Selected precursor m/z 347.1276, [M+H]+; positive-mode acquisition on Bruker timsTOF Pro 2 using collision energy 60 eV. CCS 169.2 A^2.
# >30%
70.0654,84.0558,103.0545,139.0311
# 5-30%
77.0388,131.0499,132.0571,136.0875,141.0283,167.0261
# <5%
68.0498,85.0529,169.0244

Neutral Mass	346.1197
Precursor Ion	C17H20ClN4O2+
Fragments	167.0261 C9H8ClO+, 139.0311 C8H8Cl+, 103.0545 C8H7+, 84.0558 C3H6N3+, 70.0654 C4H8N+
Diagnostic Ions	77.0388 = phenyl; 70.0654 = pyrrolinium (proline/pyrrolidine immonium)
Formula	C17H19ClN4O2
Rdbe	10
Groups	amide; benzene ring; pyrrolidine; aryl chloride
Smiles	Cn1cnnc1C1CCCN1C(=O)C1COc2ccc(Cl)cc2C1
